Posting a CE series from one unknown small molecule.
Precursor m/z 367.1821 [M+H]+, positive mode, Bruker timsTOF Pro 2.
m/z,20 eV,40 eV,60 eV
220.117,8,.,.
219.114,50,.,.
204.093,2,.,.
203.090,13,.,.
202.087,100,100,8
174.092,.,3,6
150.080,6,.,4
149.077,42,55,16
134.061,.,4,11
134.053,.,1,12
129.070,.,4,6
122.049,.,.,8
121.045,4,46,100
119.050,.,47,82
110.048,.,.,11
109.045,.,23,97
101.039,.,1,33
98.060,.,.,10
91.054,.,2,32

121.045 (C8H6F+) becomes the base peak at high energy, while 202.087 (C12H12NO2+) holds that role at low energy.
FRAGMENTS: 219.114 C12H15N2O2+, 202.087 C12H12NO2+, 149.077 C10H10F+, 134.053 C9H7F+, 121.045 C8H6F+, 109.045 C7H6F+, 101.039 C8H5+, 91.054 C7H7+
FORMULA: C22H23FN2O2
SMILES: O=C(NC1(c2ccc(F)cc2)CCC1)c1cccc(CN2CCCC2=O)c1
NAME: N-[1-(4-fluorophenyl)cyclobutyl]-3-[(2-oxopyrrolidin-1-yl)methyl]benzamide
